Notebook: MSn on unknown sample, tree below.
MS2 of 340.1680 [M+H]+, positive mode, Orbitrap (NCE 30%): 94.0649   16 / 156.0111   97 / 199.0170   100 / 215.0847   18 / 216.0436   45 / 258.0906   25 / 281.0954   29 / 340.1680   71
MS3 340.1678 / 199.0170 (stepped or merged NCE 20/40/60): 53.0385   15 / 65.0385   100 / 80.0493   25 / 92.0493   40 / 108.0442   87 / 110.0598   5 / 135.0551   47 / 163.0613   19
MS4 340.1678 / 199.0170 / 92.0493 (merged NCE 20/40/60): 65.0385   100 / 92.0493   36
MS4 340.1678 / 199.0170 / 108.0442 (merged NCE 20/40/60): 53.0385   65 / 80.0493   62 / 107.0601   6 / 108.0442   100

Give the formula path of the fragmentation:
C16H26N3O3S+, minus C9H19N gives C7H7N2O3S+, minus CHNO3S gives C6H6N+
C16H26N3O3S+, minus C9H19N gives C7H7N2O3S+, minus CHNO2S gives C6H6NO+
Formula	C16H25N3O3S
Smiles	CC(C)NS(=O)(=O)c1ccc(NC(=O)NC2CCCCC2)cc1
